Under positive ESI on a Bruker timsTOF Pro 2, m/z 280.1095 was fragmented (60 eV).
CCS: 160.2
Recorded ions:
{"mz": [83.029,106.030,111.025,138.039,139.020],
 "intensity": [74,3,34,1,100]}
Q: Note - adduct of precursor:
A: [M+H]+
Q: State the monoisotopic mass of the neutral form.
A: 279.1019
Q: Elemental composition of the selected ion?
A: C13H15FN3O3+
Q: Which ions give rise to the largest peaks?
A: 111.025 C6H4FO+; 83.029 C5H4F+
Q: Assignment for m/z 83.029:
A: C5H4F+
Q: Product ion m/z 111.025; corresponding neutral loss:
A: C7H11N3O2
Q: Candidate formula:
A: C13H14FN3O3
Q: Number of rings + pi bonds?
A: 8
Q: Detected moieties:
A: amide; phenol; benzene ring; aryl fluoride
Q: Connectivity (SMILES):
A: CC(=O)NC(C)(C)c1noc(-c2ccc(O)cc2F)n1
